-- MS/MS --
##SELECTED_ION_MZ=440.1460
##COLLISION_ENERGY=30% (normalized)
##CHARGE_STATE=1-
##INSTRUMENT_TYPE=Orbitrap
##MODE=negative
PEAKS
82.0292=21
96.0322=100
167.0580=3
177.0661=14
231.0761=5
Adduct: [M-H]-
Candidate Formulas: C22H23N3O7 (-0.7 ppm), C20H31ClF3NS2 (-1.3 ppm), C19H24FN3O8 (-3.3 ppm); 106 CHNOPSFCl formulas within 5 ppm
Formula: C22H23N3O7
Smiles: COc1cc(NC(=O)C2C3C=CC4(CN(c5cc(C)on5)C(=O)C24)O3)cc(OC)c1OC
